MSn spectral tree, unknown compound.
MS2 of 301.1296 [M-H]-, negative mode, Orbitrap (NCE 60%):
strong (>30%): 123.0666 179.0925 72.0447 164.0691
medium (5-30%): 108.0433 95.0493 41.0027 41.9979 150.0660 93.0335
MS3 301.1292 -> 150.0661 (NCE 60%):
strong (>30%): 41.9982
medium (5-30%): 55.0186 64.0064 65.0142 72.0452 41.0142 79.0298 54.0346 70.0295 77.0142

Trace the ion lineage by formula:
C15H17N4O3- -(C8H9NO2)-> C7H8N3O-
Formula	C15H18N4O3
Smiles	Cc1cc(C(=O)Nc2nn(C)c3c2CC(C)C(=O)N3)c(C)o1
